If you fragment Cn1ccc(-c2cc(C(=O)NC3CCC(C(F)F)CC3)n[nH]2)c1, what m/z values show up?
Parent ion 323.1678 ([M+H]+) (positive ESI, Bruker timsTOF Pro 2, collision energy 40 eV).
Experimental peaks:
91.054 3
117.058 3
118.065 29
119.061 13
174.067 100
